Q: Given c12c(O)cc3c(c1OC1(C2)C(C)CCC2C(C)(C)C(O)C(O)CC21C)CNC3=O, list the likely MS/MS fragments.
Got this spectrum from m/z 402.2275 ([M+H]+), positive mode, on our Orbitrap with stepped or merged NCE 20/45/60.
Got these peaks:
Mz = [87.044,95.085,107.085,122.023,150.055,178.050,179.058,189.164,213.079,230.082,316.155,402.228]
abundance = [8,4,4,5,11,100,7,6,4,6,4,100]
ion = ["C4H7O2+","C7H11+","C8H11+","C6H4NO2+","C8H8NO2+","C9H8NO3+","C9H9NO3+","C14H21+","C13H11NO2+","C13H12NO3+","C18H22NO4+","C23H32NO5+"]
